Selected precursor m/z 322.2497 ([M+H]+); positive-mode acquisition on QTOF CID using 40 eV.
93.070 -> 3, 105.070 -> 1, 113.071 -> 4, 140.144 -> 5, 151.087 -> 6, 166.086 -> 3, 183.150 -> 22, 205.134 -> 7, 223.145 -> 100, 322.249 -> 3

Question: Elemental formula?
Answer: C18H31N3O2
Question: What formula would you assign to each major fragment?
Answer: 223.145 C12H19N2O2+; 205.134 C12H17N2O+; 183.150 C10H19N2O+; 151.087 C8H11N2O+; 140.144 C9H18N+
Question: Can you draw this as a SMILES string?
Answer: CC(CN1CCCCCC1)NC(=O)N1CC2CC3CC2C1C3O
